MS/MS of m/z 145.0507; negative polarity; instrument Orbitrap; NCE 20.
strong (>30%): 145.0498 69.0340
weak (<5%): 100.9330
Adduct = [M-H]-
Formula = C6H10O4
Fragments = 69.0340 C4H5O-
Smiles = O=C(O)C1(O)CCOCC1
Name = 4-hydroxyoxane-4-carboxylic acid
